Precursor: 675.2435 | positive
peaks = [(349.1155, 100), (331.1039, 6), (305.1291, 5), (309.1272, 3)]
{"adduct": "[2M+Na]+", "formula": "C18H18N2O4", "precursor_ion": "C36H36N4NaO8+", "instrument": "Bruker timsTOF Pro 2", "collision_energy": "40 eV", "ccs": "252.4"}
